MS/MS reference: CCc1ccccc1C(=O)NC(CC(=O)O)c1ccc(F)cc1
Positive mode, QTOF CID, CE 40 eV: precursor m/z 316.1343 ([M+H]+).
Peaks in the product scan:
# + (<5%)
107.0861 [C8H11+],149.0403 [C9H6FO+]
# ++ (5-30%)
77.0393,79.0548,91.0549,97.0455 [C6H6F+],103.0548 [C8H7+],115.0549,125.0401,150.0920
# +++ (>30%)
105.0704 [C8H9+],133.0653 [C9H9O+]
CCS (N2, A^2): 173.0
